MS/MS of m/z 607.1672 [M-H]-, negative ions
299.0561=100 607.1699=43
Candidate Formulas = C28H32O15 (+0.6 ppm), C19H30Cl2F4N10O4 (-3.3 ppm), C30H32ClF3N2O4S (+3.5 ppm), C26H30F6N4O2S2 (+5.0 ppm); 469 CHNOPSFCl formulas within 5 ppm
Formula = C28H32O15
Fragments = 299.0561 C16H11O6-
Class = Phenylpropanoids and polyketides / Flavonoids
Np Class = Shikimates and Phenylpropanoids; Flavonoids; Flavones
Name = Neodiosmin
Smiles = COc1ccc(-c2cc(=O)c3c(O)cc(OC4OC(CO)C(O)C(O)C4OC4OC(C)C(O)C(O)C4O)cc3o2)cc1O
Reported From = Citrus maxima, Citrus reticulata, among others
Instrument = Orbitrap ID-X
Collision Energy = NCE 20
